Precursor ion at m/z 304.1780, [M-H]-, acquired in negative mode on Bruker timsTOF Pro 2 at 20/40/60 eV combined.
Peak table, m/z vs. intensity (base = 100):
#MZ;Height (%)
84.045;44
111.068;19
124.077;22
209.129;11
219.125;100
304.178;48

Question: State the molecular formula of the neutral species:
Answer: C15H23N5O2
Question: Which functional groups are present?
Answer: amide, lactam
Question: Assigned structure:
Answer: Cc1n[nH]c(CNC(=O)C2CCCCC2N2CCCC2=O)n1
Question: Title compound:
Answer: rac-(1R,2S)-N-[(3-methyl-1H-1,2,4-triazol-5-yl)methyl]-2-(2-oxopyrrolidin-1-yl)cyclohexane-1-carboxamide
